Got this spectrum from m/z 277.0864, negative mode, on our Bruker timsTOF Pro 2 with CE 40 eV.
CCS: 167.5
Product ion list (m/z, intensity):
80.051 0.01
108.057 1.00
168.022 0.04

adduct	[M-H]-
neutral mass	278.0934
formula	C13H15ClN4O
precursor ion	C13H14ClN4O-
fragments	168.022 C8H7ClNO-; 108.057 C5H6N3-
name	5-chloro-2-methyl-N-[2-(4H-1,2,4-triazol-3-yl)propan-2-yl]benzamide
smiles	CC(C)(NC(=O)c1cc(Cl)ccc1C)c1nnc[nH]1
